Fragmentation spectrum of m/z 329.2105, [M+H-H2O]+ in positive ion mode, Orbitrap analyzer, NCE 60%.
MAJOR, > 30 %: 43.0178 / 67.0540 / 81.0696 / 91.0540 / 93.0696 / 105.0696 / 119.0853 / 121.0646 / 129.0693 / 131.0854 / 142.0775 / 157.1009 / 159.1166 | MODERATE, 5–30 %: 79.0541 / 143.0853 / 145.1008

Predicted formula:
C21H30O4
Which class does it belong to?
Steroids and steroid derivatives / Oxosteroids
Which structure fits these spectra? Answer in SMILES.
OC1CC2(C)C(C(C)=O)=CCC2C2CC=C3CC(O)CC(O)C3(C)C12
